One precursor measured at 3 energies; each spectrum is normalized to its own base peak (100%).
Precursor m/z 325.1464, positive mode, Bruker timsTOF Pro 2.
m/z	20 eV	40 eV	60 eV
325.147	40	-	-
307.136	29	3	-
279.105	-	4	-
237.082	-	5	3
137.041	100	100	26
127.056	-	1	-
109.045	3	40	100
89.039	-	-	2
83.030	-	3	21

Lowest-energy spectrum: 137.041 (C8H6FO+) on top. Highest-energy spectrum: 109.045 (C7H6F+) on top.
Adduct: [M+H]+
Fragments: 307.136 C18H16FN4+, 137.041 C8H6FO+, 109.045 C7H6F+
Formula: C18H17FN4O
Smiles: CCc1n[nH]c(-c2ccccc2NC(=O)c2ccc(C)c(F)c2)n1
